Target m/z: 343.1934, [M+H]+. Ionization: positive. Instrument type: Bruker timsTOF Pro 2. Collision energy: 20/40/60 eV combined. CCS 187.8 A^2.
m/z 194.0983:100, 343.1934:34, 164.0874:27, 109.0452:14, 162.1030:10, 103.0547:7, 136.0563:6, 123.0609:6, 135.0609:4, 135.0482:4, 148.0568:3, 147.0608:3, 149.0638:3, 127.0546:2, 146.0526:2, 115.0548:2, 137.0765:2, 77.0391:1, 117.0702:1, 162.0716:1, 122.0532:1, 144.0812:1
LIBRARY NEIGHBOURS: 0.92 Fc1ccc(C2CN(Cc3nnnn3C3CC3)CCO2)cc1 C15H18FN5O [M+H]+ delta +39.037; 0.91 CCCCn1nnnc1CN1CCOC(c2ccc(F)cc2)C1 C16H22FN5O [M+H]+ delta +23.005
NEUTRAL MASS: 342.1856
CANDIDATE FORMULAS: C11H25ClF2N8 (+0.7 ppm), C19H23FN4O (+1.6 ppm), C16H24F2N4O2 (-1.8 ppm), C9H21F3N10O (+2.7 ppm); 43 CHNOPSFCl formulas within 10 ppm
FORMULA: C19H23FN4O
FRAGMENTS: 194.0983 C11H13FNO+; 164.0874 C10H11FN+; 162.1030 C9H12N3+; 136.0563 C8H7FN+; 135.0609 C9H8F+; 123.0609 C8H8F+; 109.0452 C7H6F+; 103.0547 C8H7+
DIAGNOSTIC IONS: 109.0452 = fluorobenzyl
SMILES: Fc1cccc(C2CN(Cc3nnc(C4CC4)n3C3CC3)CCO2)c1
NAME: 4-[(4,5-dicyclopropyl-4H-1,2,4-triazol-3-yl)methyl]-2-(3-fluorophenyl)morpholine
